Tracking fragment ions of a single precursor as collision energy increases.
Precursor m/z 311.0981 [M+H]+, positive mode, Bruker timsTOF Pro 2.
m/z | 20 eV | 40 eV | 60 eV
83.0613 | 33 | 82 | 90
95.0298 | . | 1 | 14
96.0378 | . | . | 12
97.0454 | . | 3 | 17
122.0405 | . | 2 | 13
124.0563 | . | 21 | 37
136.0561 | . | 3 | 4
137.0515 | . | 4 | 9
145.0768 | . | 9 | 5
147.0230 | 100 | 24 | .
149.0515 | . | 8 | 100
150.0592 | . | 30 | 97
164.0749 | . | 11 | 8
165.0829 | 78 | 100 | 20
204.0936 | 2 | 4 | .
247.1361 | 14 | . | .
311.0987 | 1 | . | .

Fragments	165.0829 C9H10FN2+, 149.0515 C8H6FN2+, 124.0563 C7H7FN+, 122.0405 C7H5FN+, 97.0454 C6H6F+, 96.0378 C6H5F+, 95.0298 C6H4F+, 83.0613 C4H7N2+
Formula	C13H15FN4O2S
Smiles	CN1CCN(S(=O)(=O)c2cn(C)cn2)c2cc(F)ccc21
